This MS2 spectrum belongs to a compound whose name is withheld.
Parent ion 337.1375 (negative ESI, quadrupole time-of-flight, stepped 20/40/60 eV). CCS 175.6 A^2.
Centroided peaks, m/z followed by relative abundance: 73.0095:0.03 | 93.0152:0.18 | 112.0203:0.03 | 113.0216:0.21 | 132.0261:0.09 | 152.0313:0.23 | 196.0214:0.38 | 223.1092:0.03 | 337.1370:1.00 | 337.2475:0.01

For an [M-H]- ion, the uncharged species has mass 337.1375 + 1.0073 = 338.1448 Da.
Tolerance 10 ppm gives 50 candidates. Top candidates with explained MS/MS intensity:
C10H20F2N8OS -0.3 ppm, 92%
C12H18N8O4 -1.0 ppm, 85%
C17H20F2N2O3 +1.7 ppm, 100%
Fragment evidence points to C17H20F2N2O3; deviation +1.7 ppm, 8 rings plus double bonds.
Explaining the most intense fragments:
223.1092 C11H15N2O3-, loss of C6H4F2
196.0214 C9H4F2NO2-, loss of C8H15NO
152.0313 C8H4F2N-, loss of C9H15NO3
132.0261 C8H3FN-, loss of C9H16FNO3
113.0216 C6H3F2-, loss of C11H16N2O3
Fragment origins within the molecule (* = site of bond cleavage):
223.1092 *C(=O)NCC(=O)N1CCCC2COCCC21
196.0214 *C(=O)CNC(=O)c1cc(F)cc(F)c1
113.0216 *c1cc(F)cc(F)c1
The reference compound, Fc1cc(F)cc(C(=O)NCC(=O)N2CCCC3COCCC32)c1, has the formula C17H20F2N2O3.
